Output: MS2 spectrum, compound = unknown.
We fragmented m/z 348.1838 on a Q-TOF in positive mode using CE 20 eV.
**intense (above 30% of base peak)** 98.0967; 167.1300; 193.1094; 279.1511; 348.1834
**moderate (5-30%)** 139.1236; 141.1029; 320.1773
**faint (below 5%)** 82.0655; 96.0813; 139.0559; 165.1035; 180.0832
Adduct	[M+H]+
Formula	C17H22FN5O2
Smiles	COc1cc(F)cc(CNC(=O)N2CCCC(Cn3ccnn3)C2)c1
